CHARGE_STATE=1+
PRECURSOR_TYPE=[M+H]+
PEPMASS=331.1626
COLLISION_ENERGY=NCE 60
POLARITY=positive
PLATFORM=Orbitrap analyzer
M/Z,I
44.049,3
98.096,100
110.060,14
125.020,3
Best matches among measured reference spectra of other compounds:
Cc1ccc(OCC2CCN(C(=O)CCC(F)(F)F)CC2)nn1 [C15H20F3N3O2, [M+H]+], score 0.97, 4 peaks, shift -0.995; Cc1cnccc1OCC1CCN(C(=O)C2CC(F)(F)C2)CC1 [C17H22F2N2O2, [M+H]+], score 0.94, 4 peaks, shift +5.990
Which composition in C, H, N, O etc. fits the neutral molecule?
C16H21F3N2O2
Annotated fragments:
125.020 C4H4F3O+, 110.060 C6H8NO+, 98.096 C6H12N+
Enter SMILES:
Cc1cccnc1OCC1CCN(C(=O)CCC(F)(F)F)CC1
